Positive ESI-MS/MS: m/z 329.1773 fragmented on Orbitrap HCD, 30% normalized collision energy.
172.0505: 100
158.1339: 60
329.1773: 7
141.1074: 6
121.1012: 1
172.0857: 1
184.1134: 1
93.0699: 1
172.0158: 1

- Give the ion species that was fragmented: [M+H]+
- What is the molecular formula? C18H21FN4O
- Enter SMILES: O=C(Nc1cc2ccccc2nn1)N1C2CCC1CC(CCF)C2
